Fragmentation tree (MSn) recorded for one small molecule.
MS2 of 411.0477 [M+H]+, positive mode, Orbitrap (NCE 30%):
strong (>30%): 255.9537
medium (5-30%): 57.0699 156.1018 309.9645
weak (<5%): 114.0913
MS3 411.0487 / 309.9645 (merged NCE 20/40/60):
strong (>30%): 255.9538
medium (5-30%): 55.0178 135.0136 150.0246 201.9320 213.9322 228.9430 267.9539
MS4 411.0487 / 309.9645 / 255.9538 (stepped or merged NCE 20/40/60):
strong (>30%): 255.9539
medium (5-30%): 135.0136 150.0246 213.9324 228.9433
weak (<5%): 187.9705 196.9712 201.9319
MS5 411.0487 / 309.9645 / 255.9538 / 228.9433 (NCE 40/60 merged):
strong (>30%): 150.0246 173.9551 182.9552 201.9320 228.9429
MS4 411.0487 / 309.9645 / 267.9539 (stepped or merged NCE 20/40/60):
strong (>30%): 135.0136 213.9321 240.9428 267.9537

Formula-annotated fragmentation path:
C16H20BrN4O2S+, minus C5H11NO gives C11H9BrN3OS+, minus C3H2O gives C8H7BrN3S+, minus CHN gives C7H6BrN2S+
C16H20BrN4O2S+, minus C5H11NO gives C11H9BrN3OS+, minus C2H2O gives C9H7BrN3S+
{"formula": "C16H19BrN4O2S", "smiles": "CC(C)(C)C(=O)NCCC(=O)Nc1nc(-c2ccc(Br)cn2)cs1"}
